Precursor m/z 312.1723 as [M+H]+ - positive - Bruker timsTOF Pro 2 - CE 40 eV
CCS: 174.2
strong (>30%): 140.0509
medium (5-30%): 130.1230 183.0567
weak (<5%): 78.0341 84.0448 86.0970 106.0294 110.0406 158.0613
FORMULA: C15H22FN3O3
FRAGMENTS: 183.0567 C8H8FN2O2+; 140.0509 C7H7FNO+; 130.1230 C7H16NO+
GROUPS: methoxy, urea, pyridine, aryl fluoride
SMILES: CCC1CN(C(=O)NCc2nccc(OC)c2F)CCCO1
